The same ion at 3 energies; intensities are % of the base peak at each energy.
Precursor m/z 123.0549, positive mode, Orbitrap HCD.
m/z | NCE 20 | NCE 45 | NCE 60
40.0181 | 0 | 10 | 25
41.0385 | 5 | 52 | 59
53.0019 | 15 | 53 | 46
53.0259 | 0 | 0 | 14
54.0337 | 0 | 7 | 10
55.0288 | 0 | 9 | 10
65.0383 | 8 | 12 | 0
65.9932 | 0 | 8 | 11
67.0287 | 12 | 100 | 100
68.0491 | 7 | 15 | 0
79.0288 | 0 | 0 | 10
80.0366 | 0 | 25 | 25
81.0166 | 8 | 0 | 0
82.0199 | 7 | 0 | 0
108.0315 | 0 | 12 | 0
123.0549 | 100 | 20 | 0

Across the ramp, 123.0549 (C6H7N2O+) is the base peak at the low end and 67.0287 (C3H3N2+) at the high end.
ADDUCT: [M+H-H2O]+
FRAGMENTS: 108.0315 C5H4N2O+; 80.0366 C4H4N2+; 79.0288 C4H3N2+; 67.0287 C3H3N2+
FORMULA: C6H8N2O2
SMILES: C(C)c1cc(C(=O)O)n[nH]1
NAME: 5-ethyl-1H-pyrazole-3-carboxylic Acid
